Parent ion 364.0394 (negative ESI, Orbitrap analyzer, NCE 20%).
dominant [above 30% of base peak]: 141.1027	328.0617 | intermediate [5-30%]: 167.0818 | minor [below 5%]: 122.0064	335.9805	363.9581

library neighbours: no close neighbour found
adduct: [M+Cl]-
candidate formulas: C14H17Cl2N3O2 (+0.7 ppm), C15H14F3NO2S (+0.8 ppm), C12H22Cl2NO3P (-4.4 ppm), C9H19N3O6S2 (-4.6 ppm); 41 CHNOPSFCl formulas within 5 ppm
formula: C14H17Cl2N3O2
smiles: O=C(NNC(=O)C1CCCCC1)Nc1ccc(Cl)c(Cl)c1
